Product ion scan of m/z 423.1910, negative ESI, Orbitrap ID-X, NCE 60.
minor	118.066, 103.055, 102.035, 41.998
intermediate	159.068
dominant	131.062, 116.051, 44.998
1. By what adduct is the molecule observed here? [M+HCOO]-
2. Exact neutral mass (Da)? 378.1917
3. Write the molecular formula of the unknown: C19H22N8O
4. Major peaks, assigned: 159.068 C8H7N4-, 131.062 C8H7N2-, 41.998 CNO-
5. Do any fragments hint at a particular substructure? 41.998 = cyanate
6. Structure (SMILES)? n1(CC(=O)NC2CCCN(c3cccnn3)C2)nnc(-c2ccc(C)cc2)n1
